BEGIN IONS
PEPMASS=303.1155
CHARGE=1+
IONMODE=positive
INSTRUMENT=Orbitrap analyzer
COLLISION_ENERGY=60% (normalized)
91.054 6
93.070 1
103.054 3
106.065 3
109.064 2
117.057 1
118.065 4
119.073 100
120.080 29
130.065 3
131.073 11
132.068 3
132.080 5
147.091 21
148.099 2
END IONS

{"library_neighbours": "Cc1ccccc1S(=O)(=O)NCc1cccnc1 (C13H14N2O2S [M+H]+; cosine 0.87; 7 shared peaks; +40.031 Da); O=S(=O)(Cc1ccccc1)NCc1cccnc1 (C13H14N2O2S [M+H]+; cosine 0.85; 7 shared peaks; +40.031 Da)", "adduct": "[M+H]+", "formula": "C16H18N2O2S"}
